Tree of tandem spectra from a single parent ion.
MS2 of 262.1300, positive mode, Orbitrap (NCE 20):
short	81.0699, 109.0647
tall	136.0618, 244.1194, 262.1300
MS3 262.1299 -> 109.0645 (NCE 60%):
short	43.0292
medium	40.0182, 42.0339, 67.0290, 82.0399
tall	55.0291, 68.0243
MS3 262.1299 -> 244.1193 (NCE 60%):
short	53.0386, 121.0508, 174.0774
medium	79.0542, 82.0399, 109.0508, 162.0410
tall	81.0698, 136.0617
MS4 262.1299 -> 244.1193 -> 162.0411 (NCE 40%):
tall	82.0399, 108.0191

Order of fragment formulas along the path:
C12H16N5O2+ -(C5H7N5O)-> C7H9O+
C12H16N5O2+ -(H2O)-> C12H14N5O+
- How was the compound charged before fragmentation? [M+H]+
- Neutral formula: C12H15N5O2
- Predicted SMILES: O=C(O)C1CCC(Nc2nccn3cnnc23)CC1
